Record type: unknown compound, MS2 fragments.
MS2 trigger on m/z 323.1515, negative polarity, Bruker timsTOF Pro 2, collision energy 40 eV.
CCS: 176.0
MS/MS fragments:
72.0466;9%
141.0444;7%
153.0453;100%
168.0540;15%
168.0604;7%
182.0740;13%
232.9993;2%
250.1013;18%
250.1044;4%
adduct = [M-H]-
neutral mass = 324.1586
fragments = 250.1013 C15H12N3O-; 182.0740 C11H8N3-; 72.0466 C3H6NO-
formula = C18H20N4O2
smiles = CNC(=O)CC1(O)CCCN(c2c(C#N)cnc3ccccc23)C1
